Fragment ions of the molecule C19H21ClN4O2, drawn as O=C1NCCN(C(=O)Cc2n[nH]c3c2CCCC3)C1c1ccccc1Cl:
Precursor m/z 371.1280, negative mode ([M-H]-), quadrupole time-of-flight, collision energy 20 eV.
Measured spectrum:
161.0716 100 C9H9N2O-
189.1035 3 C11H13N2O-
209.0479 15 C10H10ClN2O-
302.1138 4
312.1133 5
328.1218 33 C18H19ClN3O-
371.1286 20 C19H20ClN4O2-
Ion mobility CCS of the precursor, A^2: 194.0
